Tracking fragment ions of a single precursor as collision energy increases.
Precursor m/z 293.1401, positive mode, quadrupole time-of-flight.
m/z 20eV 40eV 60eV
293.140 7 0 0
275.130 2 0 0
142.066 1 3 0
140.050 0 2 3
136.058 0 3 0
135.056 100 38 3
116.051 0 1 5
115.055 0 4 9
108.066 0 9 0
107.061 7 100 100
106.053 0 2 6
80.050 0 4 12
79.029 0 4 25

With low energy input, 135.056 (C7H7N2O+) is the prominent product ion; with high energy input, 107.061 (C6H7N2+) is.
adduct	[M+H]+
fragments	135.056 C7H7N2O+; 107.061 C6H7N2+; 80.050 C5H6N+; 79.029 C4H3N2+
formula	C17H16N4O
smiles	c1nccnc1CCC(=O)NC1(c2cccc(C#N)c2)CC1
